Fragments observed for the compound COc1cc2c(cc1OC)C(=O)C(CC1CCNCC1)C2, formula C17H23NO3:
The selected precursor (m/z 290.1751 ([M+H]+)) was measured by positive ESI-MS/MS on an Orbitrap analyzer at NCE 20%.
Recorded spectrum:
[(82.065,4%) <C5H8N+>,(189.091,4%) <C12H13O2+>,(261.149,4%) <C16H21O3+>,(272.165,13%) <C17H22NO2+>,(273.149,8%) <C17H21O3+>,(290.175,100%) <C17H24NO3+>]
